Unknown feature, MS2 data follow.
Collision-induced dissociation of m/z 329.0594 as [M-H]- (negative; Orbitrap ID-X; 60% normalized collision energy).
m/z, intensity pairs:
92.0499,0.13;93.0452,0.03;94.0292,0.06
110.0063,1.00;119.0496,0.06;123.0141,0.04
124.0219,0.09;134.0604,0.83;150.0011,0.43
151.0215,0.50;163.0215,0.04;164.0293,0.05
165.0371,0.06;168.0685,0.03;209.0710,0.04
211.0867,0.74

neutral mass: 330.0674
precursor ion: C16H13N2O4S-
formula: C16H14N2O4S
rdbe: 11
groups: carboxylic acid; amide; ketone; thioether; benzene ring; pyridine
smiles: CC(=O)c1ccc(NC(=O)CSc2ncccc2C(=O)O)cc1
name: 2-{[2-(4-acetylanilino)-2-oxoethyl]sulfanyl}nicotinic acid
